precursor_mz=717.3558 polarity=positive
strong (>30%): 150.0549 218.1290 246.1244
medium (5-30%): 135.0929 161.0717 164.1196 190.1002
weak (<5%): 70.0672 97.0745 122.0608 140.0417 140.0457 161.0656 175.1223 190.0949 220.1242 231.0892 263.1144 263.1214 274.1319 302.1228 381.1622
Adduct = [2M+H]+
Formula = C17H22N6O3
Fragments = 246.1244 C13H16N3O2+, 218.1290 C12H16N3O+, 150.0549 C8H8NO2+
Smiles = Cc1c(C2C(C(=O)N(C)Cc3ncon3)CC(=O)N2C2CC2)cnn1C
Instrument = Bruker timsTOF Pro 2
Collision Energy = 60 eV
Ccs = 267.9
